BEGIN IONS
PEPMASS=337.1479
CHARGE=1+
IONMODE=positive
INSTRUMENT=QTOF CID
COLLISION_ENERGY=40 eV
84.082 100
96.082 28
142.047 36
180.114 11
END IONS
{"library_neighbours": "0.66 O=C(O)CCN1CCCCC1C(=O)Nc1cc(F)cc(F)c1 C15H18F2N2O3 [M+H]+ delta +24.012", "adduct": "[M+H]+", "neutral_mass": "336.1398", "candidate_formulas": "C10H24Cl2F2N6 (-0.4 ppm), C16H18F2N4O2 (+2.5 ppm), C19H17FN4O (+5.9 ppm), C15H28O4S2 (-6.8 ppm), C9H23F2N4O5P (+9.6 ppm); 55 CHNOPSFCl formulas within 10 ppm", "formula": "C16H18F2N4O2", "fragments": "142.047 C7H6F2N+, 96.082 C6H10N+, 84.082 C5H10N+", "diagnostic_ions": "84.082 = tetrahydropyridinium (piperidine type)", "groups": "amide; tertiary amine; benzene ring; piperidine; aryl fluoride", "smiles": "C(=O)(Nc1cc(F)cc(F)c1)C1CCCCN1Cc1nc(C)no1"}
